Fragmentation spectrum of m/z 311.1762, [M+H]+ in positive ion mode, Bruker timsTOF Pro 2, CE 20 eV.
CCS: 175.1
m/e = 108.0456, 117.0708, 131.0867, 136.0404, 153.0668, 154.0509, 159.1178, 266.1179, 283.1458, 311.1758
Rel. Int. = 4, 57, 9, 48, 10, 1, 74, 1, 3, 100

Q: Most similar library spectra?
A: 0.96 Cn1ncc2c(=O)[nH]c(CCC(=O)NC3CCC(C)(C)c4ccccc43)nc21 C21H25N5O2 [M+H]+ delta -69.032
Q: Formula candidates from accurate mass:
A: C10H24FN6O2P (+2.2 ppm), C19H22N2O2 (+2.6 ppm), C9H23FN8OS (-3.3 ppm), C11H26N4O4S (+4.7 ppm); 25 CHNOPSFCl formulas within 10 ppm
Q: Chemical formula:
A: C19H22N2O2
Q: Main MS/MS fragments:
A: 159.1178 C12H15+; 136.0404 C7H6NO2+; 117.0708 C9H9+
Q: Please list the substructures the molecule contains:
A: amide, benzene ring
Q: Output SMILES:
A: C1CC1c1ocnc1C(=O)NCC1CCc2ccccc2CC1
